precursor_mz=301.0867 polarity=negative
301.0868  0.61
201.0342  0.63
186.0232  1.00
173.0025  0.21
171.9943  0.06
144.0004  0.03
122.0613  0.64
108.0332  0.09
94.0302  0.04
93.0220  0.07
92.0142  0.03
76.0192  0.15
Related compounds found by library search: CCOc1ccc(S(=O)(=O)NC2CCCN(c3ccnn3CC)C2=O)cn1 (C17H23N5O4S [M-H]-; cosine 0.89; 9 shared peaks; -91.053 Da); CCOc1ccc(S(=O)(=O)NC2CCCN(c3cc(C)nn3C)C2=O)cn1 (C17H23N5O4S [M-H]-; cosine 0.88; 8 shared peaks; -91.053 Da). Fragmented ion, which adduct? [M-H]-. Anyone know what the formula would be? C12H18N2O5S. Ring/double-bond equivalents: 5. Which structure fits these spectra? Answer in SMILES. CCOc1ccc(S(=O)(=O)NC(C(=O)O)C(C)C)cn1. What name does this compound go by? (2S)-2-(6-ethoxypyridine-3-sulfonamido)-3-methylbutanoic acid. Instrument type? Bruker timsTOF Pro 2. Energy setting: 20/40/60 eV combined. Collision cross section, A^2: 169.7.
